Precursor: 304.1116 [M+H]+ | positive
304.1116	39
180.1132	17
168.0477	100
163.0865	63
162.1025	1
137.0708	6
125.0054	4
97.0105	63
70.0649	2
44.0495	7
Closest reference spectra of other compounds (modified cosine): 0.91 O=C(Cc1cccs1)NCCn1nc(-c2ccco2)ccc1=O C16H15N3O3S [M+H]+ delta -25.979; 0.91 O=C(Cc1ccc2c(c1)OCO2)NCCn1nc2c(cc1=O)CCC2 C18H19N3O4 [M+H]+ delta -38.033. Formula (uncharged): C15H17N3O2S. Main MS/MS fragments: 180.1132 C9H14N3O+, 168.0477 C8H10NOS+, 163.0865 C9H11N2O+, 97.0105 C5H5S+, 44.0495 C2H6N+. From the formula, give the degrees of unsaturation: 9. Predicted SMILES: O=C(Cc1cccs1)NCCn1nc2c(cc1=O)CCC2. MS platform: Orbitrap ID-X. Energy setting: stepped or merged NCE 20/30/60.
